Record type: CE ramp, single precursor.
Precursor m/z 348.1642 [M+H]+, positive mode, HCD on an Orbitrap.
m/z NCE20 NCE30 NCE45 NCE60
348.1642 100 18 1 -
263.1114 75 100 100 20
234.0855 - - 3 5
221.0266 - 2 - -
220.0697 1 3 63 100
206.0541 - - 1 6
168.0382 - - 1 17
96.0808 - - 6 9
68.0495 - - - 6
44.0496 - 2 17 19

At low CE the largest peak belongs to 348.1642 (C14H21F3N5O2+); by high CE, 220.0697 (C8H9F3N3O+) is largest.
{"fragments": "263.1114 C10H14F3N4O+; 220.0697 C8H9F3N3O+; 168.0382 C4H5F3N3O+; 44.0496 C2H6N+", "formula": "C14H20F3N5O2", "smiles": "Cn1c(C(F)(F)F)nn(C2CCN(CC(=O)NC3CC3)CC2)c1=O"}
